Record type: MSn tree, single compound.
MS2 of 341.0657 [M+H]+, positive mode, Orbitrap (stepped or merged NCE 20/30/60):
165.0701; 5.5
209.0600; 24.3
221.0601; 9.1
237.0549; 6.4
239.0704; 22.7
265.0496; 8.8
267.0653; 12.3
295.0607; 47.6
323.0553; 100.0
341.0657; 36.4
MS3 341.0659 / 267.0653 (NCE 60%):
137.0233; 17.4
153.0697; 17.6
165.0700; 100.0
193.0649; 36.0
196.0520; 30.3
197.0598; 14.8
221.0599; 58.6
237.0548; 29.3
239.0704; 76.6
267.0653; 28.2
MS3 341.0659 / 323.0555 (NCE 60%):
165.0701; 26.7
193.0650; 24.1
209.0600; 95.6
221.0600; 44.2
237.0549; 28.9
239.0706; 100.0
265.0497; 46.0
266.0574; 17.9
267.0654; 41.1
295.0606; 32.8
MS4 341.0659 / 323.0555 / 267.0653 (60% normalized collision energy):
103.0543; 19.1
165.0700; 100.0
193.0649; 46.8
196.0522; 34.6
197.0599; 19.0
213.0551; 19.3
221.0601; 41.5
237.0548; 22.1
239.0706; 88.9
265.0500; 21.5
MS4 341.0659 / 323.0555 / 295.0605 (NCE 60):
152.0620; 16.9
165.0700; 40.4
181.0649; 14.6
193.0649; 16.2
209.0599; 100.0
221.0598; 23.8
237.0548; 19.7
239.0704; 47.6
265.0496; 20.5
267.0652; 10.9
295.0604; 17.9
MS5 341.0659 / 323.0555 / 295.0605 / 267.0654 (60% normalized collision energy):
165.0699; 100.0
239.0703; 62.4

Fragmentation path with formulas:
C18H13O7+, minus C2H2O3 gives C16H11O4+
C18H13O7+, minus H2O gives C18H11O6+, minus C2O2 gives C16H11O4+
C18H13O7+, minus H2O gives C18H11O6+, minus CO gives C17H11O5+, minus CO gives C16H11O4+
FORMULA	C18H12O7
CLASS	Organoheterocyclic compounds > Benzopyrans > 1-benzopyrans
NAME	Austocystin I
SMILES	O1C=CC2(O)c3c(cc4oc5cccc(O)c5c(=O)c4c3OC)OC12
